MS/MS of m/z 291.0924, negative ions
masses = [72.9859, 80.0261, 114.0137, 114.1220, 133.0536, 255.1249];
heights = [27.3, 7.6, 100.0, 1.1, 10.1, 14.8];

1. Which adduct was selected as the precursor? [M-H]-
2. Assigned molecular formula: C13H16N4O2S
3. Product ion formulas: 114.0137 C3H4N3S-
4. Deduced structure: COCc1cccc(CNC(=O)Nc2nnc(C)s2)c1
5. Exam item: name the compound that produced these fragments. 1-{[3-(methoxymethyl)phenyl]methyl}-3-(5-methyl-1,3,4-thiadiazol-2-yl)urea
6. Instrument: Bruker timsTOF Pro 2
7. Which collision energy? 40 eV
8. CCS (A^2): 183.8
